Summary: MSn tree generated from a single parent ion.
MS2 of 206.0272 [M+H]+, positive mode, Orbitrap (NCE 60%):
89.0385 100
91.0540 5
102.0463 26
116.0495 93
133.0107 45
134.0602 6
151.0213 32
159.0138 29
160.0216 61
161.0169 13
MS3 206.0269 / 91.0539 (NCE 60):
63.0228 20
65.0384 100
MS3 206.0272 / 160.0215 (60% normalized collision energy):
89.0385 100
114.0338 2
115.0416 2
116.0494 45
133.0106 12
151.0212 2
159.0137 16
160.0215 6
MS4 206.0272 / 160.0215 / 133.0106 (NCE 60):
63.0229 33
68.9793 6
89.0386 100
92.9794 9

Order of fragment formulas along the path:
C10H8NO2S+, minus CH2O2 gives C9H6NS+, minus CHN gives C8H5S+
What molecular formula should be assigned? C10H7NO2S. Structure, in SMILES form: O=C(O)c1nc(-c2ccccc2)cs1. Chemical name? 4-PHENYLTHIAZOLE-2-CARBOXYLIC ACID.
